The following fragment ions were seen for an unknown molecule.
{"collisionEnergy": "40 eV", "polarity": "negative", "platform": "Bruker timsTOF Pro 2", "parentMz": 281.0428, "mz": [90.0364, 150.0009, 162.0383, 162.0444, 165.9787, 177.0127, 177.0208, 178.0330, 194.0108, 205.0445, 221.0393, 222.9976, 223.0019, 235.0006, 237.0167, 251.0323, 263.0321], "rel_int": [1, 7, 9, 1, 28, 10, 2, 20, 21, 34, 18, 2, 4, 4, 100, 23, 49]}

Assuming [M-H]-, subtracting the adduct gives 281.0428 + 1.0073 = 282.0501 Da for the neutral.
At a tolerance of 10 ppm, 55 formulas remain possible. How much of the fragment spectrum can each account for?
C6H13F3N2O5S +1.2 ppm, 88%
C12H14N2O2S2 +1.4 ppm, 96%
C5H11F4N4O3P -1.5 ppm, 82%
The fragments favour C12H14N2O2S2 (+1.4 ppm; RDBE 7).
Assign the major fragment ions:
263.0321 C12H11N2OS2-, loss of water (H2O)
251.0323 C11H11N2OS2-, loss of formaldehyde (CH2O)
237.0167 C10H9N2OS2-, loss of C2H4O
235.0006 C10H7N2OS2-, loss of C2H6O
223.0019 C9H7N2OS2-, loss of C3H6O
205.0445 C10H9N2OS-, loss of C2H4OS
177.0127 C8H5N2OS-, loss of C4H8OS
Give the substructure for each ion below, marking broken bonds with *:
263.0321 *CCSc1nc2sc3c(c2c(=O)[nH]1)CCCC3
251.0323 *CSc1nc2sc3c(c2c(=O)[nH]1)CCCC3
237.0167 *Sc1nc2sc3c(c2c(=O)[nH]1)CCCC3
235.0006 *Sc1nc2sc3c(c2c(=O)[nH]1)CCCC3
Structure: O=c1[nH]c(SCCO)nc2sc3c(c12)CCCC3 (C12H14N2O2S2).
